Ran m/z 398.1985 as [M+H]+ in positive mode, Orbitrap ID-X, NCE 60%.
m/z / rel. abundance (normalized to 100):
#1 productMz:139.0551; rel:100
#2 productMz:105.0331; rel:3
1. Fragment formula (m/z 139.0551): C8H8FO+
2. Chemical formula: C21H24FN5O2
3. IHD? 12
4. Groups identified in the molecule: methoxy, tertiary amine, benzene ring, piperidine, pyrazole, pyrimidine, aryl fluoride
5. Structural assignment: COc1ccc(CN2CCC(Oc3ncc(-c4cnn(C)c4)cn3)CC2)cc1F
